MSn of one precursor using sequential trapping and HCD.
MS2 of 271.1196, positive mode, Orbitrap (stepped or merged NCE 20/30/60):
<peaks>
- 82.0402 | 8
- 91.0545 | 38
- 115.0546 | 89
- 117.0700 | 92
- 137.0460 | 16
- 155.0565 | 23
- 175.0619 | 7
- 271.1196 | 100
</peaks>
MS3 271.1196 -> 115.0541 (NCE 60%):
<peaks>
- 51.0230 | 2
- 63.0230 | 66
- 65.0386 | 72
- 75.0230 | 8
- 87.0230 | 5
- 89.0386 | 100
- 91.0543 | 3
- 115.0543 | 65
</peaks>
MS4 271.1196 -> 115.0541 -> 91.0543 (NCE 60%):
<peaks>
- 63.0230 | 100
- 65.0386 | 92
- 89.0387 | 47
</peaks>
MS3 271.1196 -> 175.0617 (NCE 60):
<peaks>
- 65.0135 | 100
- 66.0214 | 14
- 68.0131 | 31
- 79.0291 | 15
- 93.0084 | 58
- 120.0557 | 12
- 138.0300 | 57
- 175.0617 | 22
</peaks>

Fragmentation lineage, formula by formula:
C14H15N4O2+ -(C5H8N4O2)-> C9H7+ -(C2)-> C7H7+
C14H15N4O2+ -(C6H8O)-> C8H7N4O+
Which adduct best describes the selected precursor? [M+H]+. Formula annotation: C14H14N4O2. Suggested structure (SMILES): O=C(NO)c1cnc(NC2(c3ccccc3)CC2)nc1.
